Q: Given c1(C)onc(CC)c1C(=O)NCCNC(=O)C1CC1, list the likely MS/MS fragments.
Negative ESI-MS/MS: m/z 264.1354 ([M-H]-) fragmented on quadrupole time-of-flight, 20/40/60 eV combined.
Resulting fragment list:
65.997:2[C3NO-] 82.030:12[C4H4NO-] 83.050:3[C5H7O-] 84.046:18[C4H6NO-] 92.051:4[C6H6N-] 110.061:41[C6H8NO-] 111.056:6[C5H7N2O-] 127.087:2[C6H11N2O-] 137.071:2[C7H9N2O-] 153.067:35[C7H9N2O2-] 179.082:3[C9H11N2O2-] 193.098:3 222.124:6[C11H16N3O2-] 264.136:100[C13H18N3O3-]
